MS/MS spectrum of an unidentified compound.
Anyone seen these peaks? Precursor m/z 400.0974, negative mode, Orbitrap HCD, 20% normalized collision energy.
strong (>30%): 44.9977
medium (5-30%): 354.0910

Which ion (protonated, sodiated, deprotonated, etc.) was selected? [M+HCOO]-
Neutral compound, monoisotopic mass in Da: 355.0991
Any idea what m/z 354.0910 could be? C18H16N3O3S-
Anyone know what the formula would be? C18H17N3O3S
From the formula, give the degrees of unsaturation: 12
Report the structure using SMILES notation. c1ccnc2c(N(C)S(=O)(=O)c3ccc(C(=O)NC)cc3)cccc12
